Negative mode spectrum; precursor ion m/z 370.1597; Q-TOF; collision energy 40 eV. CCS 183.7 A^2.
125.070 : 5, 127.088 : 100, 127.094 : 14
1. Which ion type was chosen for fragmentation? [M+HCOO]-
2. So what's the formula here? C16H21F2N3O2
3. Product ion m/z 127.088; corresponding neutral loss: C11H11F2NO3
4. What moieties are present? amide; urea; benzene ring; pyrrolidine; aryl fluoride
5. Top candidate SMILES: CNC(=O)C1CCCN1C(=O)NCC(C)c1ccc(F)c(F)c1
6. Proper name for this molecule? N1-[2-(3,4-difluorophenyl)propyl]-N2-methylpyrrolidine-1,2-dicarboxamide
